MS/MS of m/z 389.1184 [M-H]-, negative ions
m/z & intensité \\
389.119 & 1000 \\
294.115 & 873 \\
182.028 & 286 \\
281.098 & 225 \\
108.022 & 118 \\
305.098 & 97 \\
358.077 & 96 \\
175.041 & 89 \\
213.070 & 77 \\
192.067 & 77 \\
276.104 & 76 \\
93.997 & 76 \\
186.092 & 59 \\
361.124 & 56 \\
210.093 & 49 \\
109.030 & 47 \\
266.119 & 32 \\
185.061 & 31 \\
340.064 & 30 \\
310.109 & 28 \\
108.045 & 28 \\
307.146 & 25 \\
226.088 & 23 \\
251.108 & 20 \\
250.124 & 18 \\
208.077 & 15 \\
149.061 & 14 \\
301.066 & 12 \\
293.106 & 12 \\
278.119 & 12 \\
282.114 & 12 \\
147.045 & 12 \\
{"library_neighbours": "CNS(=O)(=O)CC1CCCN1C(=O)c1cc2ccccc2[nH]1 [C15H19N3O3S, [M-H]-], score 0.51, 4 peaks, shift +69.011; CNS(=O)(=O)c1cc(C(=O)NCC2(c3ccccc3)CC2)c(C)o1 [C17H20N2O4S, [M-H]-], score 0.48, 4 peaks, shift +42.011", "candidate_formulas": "C27H18O3 (+0.2 ppm), C25H20F2S (+0.8 ppm), C19H22N2O5S (+1.9 ppm), C21H23ClO5 (+5.8 ppm), C15H18N8O3S (+8.8 ppm); 148 CHNOPSFCl formulas within 10 ppm", "formula": "C19H22N2O5S", "smiles": "CNS(=O)(=O)Cc1ccccc1CNC(=O)C1Oc2ccccc2OC1C", "instrument": "Bruker timsTOF Pro 2", "collision_energy": "20 eV", "ccs": "188.7"}
